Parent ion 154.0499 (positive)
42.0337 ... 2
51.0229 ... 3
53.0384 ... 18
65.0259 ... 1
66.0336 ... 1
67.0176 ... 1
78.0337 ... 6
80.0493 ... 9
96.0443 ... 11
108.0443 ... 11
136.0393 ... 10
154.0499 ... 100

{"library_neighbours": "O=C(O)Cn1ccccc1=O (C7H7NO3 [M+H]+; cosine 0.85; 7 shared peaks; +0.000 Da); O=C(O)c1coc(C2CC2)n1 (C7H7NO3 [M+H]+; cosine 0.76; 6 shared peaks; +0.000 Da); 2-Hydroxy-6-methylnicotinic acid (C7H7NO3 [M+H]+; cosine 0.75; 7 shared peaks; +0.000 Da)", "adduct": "[M+H]+", "neutral_mass": "153.0426", "formula": "C7H7NO3", "neutral_losses": "H2O (water) to 136.0393, CH2O2 (formic acid (or H2O + CO)) to 108.0443", "name": "1-methyl-2-oxo-1,2-dihydropyridine-3-carboxylic acid", "smiles": "Cn1cccc(C(=O)O)c1=O", "instrument": "Orbitrap ID-X, MSn scans merged into one pseudo-MS2", "collision_energy": "stepped or merged NCE 20/40/60"}
